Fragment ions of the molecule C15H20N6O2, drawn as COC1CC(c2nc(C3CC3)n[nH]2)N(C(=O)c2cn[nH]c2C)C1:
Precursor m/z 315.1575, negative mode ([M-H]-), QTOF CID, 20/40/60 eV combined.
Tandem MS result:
+++, >30%: 207.125 / 315.159 | ++, 5-30%: 148.088 / 175.100 | +, <5%: 124.052 / 147.079 / 283.125 / 283.133
